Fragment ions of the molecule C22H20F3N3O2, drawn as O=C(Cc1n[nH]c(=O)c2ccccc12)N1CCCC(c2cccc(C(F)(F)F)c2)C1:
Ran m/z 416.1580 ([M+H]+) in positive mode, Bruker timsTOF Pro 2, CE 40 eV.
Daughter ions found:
30-100%: 159.056 230.116 [C12H15F3N+]. 5-30%: 103.055 187.051 [C10H7N2O2+] 416.158 [C22H21F3N3O2+]. 0-5%: 131.053 145.102 185.058 [C10H8F3+] 210.109 [C12H14F2N+] 213.089 [C12H12F3+] 236.088 [C13H12F2NO+] 256.095 [C13H13F3NO+].
